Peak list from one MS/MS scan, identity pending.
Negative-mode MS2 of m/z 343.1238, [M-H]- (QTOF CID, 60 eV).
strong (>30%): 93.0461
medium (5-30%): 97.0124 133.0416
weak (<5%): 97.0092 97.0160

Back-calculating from [M-H]-, 343.1238 + 1.0073 yields a neutral mass of 344.1311 Da.
Formula: C17H20N4O2S, +1.1 ppm, RDBE 10 (one of 71 candidates at 10 ppm).
Which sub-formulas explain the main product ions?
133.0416 C7H5N2O-, loss of C10H14N2OS
97.0124 C5H5S-, loss of C12H14N4O2
93.0461 C5H5N2-, loss of C12H14N2O2S
Cleavage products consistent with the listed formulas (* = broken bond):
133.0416 *CC(=O)Nc1ccncc1
97.0124 *c1ccc(C)s1
93.0461 *Nc1ccncc1
The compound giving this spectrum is 2-[4-(5-methylthiophene-2-carbonyl)piperazin-1-yl]-N-(pyridin-4-yl)acetamide, C17H20N4O2S, SMILES Cc1ccc(C(=O)N2CCN(CC(=O)Nc3ccncc3)CC2)s1.
